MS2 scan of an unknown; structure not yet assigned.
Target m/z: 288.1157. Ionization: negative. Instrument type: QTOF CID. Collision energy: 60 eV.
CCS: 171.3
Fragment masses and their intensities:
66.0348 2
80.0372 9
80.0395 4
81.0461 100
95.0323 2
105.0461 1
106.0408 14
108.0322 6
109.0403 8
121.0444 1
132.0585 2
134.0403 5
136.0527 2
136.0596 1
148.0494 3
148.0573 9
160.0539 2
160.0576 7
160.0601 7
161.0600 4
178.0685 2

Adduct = [M-H]-
Formula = C15H16FN3O2
Smiles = Cc1[nH]ncc1C(=O)N1CC(O)CC1c1ccc(F)cc1
Name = 5-(4-fluorophenyl)-1-(5-methyl-1H-pyrazole-4-carbonyl)pyrrolidin-3-ol
